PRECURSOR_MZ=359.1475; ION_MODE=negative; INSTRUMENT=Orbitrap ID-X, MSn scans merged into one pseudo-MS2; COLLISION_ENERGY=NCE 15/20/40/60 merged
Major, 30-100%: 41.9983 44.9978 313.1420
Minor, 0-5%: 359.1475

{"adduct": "[M+HCOO]-", "formula": "C15H18N6O2", "diagnostic_ions": "41.9983 = cyanate", "groups": "amide; pyridine; piperidine", "smiles": "NC(=O)c1ccc(C(=O)N2CCCC(Cn3ccnn3)C2)nc1"}
